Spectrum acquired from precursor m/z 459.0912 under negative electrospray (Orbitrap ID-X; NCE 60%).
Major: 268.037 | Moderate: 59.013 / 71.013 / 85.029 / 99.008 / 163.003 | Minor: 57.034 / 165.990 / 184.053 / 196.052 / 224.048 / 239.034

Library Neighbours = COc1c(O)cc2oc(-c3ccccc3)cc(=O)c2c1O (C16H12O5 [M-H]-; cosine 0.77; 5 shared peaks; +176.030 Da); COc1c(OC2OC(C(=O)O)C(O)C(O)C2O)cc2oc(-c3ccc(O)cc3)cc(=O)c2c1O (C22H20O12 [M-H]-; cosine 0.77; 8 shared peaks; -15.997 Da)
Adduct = [M-H]-
Formula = C22H20O11
Fragments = 268.037 C15H8O5-; 239.034 C14H7O4-; 224.048 C14H8O3-; 99.008 C4H3O3-; 85.029 C4H5O2-; 71.013 C3H3O2-; 59.013 C2H3O2-; 57.034 C3H5O-
Diagnostic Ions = 59.013 = acetate or sugar cross-ring ion
Rdbe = 13
Np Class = Shikimates and Phenylpropanoids; Flavonoids; Flavones
Smiles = COc1c(OC2OC(C(=O)O)C(O)C(O)C2O)cc(O)c2c(=O)cc(-c3ccccc3)oc12
Name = Wogonoside
Main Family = Lamiaceae
